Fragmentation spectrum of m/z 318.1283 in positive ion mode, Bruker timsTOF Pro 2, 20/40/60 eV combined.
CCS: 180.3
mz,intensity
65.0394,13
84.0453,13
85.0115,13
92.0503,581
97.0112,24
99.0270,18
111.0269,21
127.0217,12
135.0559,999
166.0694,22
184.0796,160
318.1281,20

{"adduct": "[M+H]+", "formula": "C16H19N3O2S", "groups": "urea; pyridine; morpholine; thiophene", "smiles": "CC1CN(C(=O)NCc2ccccn2)CC(c2ccsc2)O1"}
